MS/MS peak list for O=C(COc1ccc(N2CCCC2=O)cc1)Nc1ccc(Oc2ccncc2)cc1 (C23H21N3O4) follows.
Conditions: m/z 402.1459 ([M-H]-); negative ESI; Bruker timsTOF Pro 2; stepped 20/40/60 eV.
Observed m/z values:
large, above 30% of base peak: m/z 176.072 [C10H10NO2-] 344.142 [C21H18N3O2-] 402.147 [C23H20N3O4-]
medium, 5-30%: m/z 107.037 [C6H5NO-] 186.056 [C11H8NO2-] 266.106 [C16H14N2O2-]
small, below 5%: m/z 108.022 108.046 [C6H6NO-] 120.045 [C7H6NO-]
